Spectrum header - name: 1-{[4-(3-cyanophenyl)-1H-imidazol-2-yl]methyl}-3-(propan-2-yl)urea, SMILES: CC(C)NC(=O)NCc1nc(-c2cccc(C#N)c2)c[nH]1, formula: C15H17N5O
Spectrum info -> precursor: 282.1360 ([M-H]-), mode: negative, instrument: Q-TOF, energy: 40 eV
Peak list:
strong (>30%): 181.065 197.084 [C11H9N4-]
medium (5-30%): 168.057 [C10H6N3-]
weak (<5%): 141.045 [C9H5N2-]
